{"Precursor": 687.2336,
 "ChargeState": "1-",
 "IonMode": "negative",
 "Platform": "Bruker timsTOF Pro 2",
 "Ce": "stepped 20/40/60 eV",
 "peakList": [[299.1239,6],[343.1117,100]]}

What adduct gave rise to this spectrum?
[2M-H]-
Predicted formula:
C18H20N2O3S
